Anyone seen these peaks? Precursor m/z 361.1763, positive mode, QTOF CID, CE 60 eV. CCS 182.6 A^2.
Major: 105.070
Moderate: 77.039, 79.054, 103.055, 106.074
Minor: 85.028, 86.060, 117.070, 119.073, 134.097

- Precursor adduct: [M+H]+
- Write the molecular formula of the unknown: C19H24N2O5
- Structure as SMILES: O=C(O)CC1CN(C(=O)C2CC(=O)N(CCc3ccccc3)C2)CCO1
